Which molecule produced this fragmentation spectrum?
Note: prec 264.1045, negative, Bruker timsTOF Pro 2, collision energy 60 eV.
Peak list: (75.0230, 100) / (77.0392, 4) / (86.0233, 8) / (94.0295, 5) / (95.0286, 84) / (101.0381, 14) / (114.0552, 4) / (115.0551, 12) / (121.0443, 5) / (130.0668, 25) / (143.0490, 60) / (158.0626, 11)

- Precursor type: [M-H]-
- Loss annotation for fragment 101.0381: C6H10FNO3
- Formula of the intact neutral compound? C14H16FNO3
- Hydrogen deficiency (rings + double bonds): 7
- Connectivity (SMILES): O=C(O)CN(C(=O)CCc1ccccc1F)C1CC1
